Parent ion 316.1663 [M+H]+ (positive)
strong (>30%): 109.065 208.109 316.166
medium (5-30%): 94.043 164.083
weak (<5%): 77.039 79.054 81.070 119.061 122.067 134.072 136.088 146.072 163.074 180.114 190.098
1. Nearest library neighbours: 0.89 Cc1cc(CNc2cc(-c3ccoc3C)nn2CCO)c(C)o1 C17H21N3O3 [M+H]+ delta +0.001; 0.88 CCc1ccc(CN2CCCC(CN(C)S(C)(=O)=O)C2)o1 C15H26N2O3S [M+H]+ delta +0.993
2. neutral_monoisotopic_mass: 315.1583
3. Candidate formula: C17H21N3O3
4. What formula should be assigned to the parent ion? C17H22N3O3+
5. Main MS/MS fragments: 208.109 C10H14N3O2+; 180.114 C9H14N3O+; 164.083 C8H10N3O+; 136.088 C7H10N3+; 109.065 C7H9O+
6. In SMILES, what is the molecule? CCc1ccc(CNc2cc(-c3ccoc3C)nn2CCO)o1
7. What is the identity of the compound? 2-(5-{[(5-ethylfuran-2-yl)methyl]amino}-3-(2-methylfuran-3-yl)-1H-pyrazol-1-yl)ethan-1-ol
8. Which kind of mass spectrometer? Bruker timsTOF Pro 2
9. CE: stepped 20/40/60 eV
10. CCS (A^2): 179.4
